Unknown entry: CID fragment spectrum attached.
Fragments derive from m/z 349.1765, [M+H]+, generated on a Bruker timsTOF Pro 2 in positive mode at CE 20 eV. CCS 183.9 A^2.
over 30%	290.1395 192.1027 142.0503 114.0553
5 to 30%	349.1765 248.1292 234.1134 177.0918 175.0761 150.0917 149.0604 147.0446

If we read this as [M+H]+, the neutral should be 349.1765 - 1.0073 = 348.1692 Da.
Neutral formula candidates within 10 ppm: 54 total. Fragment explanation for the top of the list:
C11H24N8O3S 0.0 ppm, 95%
C18H24N2O5 +2.0 ppm, 100%
C16H26F2N2O2S +2.6 ppm, 95%
C12H25N6O4P +5.0 ppm, 95%
C11H21FN8O4 +6.4 ppm, 95%
Result: C18H24N2O5 explains the most MS/MS signal at +2.0 ppm, RDBE 8.
Fragment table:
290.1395 C16H20NO4+, loss of C2H5NO
234.1134 C13H16NO3+, loss of C5H9NO2
192.1027 C11H14NO2+, loss of C7H11NO3
142.0503 C6H8NO3+, loss of C12H17NO2
114.0553 C5H8NO2+, loss of C13H17NO3
Correct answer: CCOc1ccccc1C(CC(=O)N1CCC(C(=O)O)C1)NC(C)=O with formula C18H24N2O5
